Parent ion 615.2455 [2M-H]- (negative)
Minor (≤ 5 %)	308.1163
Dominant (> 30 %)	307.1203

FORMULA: C17H16N4O2
PRECURSOR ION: C34H31N8O4-
INSTRUMENT: Bruker timsTOF Pro 2
COLLISION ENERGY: stepped 20/40/60 eV
CCS: 240.2
